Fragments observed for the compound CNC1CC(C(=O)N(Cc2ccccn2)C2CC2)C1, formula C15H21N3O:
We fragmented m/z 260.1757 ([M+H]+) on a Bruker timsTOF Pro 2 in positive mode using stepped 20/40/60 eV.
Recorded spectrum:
<peaks>
65.039/2 <C5H5+>
84.081/22 <C5H10N+>
92.050/25 <C6H6N+>
93.057/16 <C6H7N+>
112.076/24 <C6H10NO+>
117.058/5 <C8H7N+>
132.082/5 <C9H10N+>
149.108/100 <C9H13N2+>
260.176/15 <C15H22N3O+>
</peaks>
Ion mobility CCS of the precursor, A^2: 160.6
